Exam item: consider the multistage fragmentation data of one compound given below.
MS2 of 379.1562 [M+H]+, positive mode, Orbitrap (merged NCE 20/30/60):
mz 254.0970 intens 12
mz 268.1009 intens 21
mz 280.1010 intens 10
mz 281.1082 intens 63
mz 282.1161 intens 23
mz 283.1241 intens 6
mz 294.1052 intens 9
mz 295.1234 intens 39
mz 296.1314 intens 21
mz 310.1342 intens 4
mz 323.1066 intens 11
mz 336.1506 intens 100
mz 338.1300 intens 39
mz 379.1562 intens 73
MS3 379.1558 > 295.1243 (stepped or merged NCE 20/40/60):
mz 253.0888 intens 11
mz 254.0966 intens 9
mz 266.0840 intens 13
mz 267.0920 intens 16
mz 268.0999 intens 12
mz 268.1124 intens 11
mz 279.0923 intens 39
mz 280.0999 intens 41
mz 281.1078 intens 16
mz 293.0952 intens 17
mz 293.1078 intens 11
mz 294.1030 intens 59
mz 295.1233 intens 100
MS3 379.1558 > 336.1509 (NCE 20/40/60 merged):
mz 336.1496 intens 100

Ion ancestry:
C24H19N4O+ -(C3H4N2O)-> C21H15N2+
C24H19N4O+ -(CHNO)-> C23H18N3+
Best-fit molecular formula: C24H18N4O. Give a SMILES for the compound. Cn1c2ccccc2c2c3c(c4c5ccccc5n(CCC#N)c4c21)CNC3=O.
